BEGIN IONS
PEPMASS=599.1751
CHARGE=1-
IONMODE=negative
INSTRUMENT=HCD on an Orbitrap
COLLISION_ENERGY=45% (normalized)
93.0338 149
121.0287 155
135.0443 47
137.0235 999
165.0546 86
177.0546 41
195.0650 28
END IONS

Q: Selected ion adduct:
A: [M-H]-
Q: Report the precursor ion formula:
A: C30H31O13-
Q: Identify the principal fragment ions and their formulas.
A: 137.0235 C7H5O3-, 121.0287 C7H5O2-, 93.0338 C6H5O-
Q: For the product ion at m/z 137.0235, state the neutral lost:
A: C23H26O10
Q: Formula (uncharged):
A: C30H32O13
Q: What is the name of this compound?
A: Benzoyloxypaeoniflorin
Q: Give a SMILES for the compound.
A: CC12CC3(O)OC(O1)C1(COC(=O)c4ccc(O)cc4)C3CC21OC1OC(COC(=O)c2ccccc2)C(O)C(O)C1O
Q: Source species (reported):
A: Paeonia suffruticosa, Paeonia delavayi
